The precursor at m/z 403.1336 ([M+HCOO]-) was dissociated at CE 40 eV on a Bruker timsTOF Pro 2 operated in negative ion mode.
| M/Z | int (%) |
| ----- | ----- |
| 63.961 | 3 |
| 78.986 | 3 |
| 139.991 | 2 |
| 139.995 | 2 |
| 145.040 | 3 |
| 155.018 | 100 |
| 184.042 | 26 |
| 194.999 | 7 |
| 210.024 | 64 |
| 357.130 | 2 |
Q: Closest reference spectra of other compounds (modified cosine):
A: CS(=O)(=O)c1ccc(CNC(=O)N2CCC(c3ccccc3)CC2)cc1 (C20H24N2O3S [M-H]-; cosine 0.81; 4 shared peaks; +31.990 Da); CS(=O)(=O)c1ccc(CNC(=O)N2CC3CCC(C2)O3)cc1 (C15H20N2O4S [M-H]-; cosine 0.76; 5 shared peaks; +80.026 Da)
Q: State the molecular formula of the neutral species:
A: C19H22N2O3S
Q: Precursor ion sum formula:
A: C20H23N2O5S-
Q: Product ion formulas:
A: 210.024 C9H8NO3S-, 194.999 C8H5NO3S-, 155.018 C7H7O2S-, 63.961 O2S-
Q: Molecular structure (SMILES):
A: c1(C2CC(NC(=O)NCc3ccc(S(C)(=O)=O)cc3)C2)ccccc1
